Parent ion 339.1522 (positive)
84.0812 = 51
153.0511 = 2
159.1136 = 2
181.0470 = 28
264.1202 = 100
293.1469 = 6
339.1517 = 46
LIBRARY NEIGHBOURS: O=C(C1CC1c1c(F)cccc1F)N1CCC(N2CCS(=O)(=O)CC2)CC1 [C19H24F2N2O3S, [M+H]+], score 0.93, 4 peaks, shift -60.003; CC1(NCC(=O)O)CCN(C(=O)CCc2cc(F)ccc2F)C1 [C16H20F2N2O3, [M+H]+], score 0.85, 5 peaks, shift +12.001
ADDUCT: [M+H]+
FORMULA: C17H20F2N2O3
GROUPS: carboxylic acid, amide, secondary amine, benzene ring, pyrrolidine, aryl fluoride
SMILES: CC1(NCC(=O)O)CCN(C(=O)C2CC2c2ccc(F)cc2F)C1
NAME: 2-({1-[2-(2,4-difluorophenyl)cyclopropanecarbonyl]-3-methylpyrrolidin-3-yl}amino)acetic acid
INSTRUMENT: Bruker timsTOF Pro 2
COLLISION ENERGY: 20 eV
CCS: 177.1
